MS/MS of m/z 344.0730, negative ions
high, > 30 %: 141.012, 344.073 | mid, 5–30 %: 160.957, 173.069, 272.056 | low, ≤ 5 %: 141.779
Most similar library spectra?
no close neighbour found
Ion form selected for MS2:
[M-H]-
Formulas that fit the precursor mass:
C15H20ClNO4S (+0.3 ppm), C13H16FN3O5S (+2.3 ppm), C10H21Cl2N5O2S (+2.8 ppm), C12H18ClF2NO6 (+3.5 ppm), C7H16ClF4N5O4 (-7.0 ppm); 90 CHNOPSFCl formulas within 10 ppm
Formula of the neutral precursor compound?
C15H20ClNO4S
What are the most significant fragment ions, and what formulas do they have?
141.012 C7H6ClO-
In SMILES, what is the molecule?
Cc1cc(Cl)ccc1OC(C)C(=O)NC1CCS(=O)(=O)CC1
Name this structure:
2-(4-chloro-2-methylphenoxy)-N-(1,1-dioxo-1lambda6-thian-4-yl)propanamide
MS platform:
Bruker timsTOF Pro 2
Which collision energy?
20/40/60 eV combined
Collision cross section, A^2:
187.7
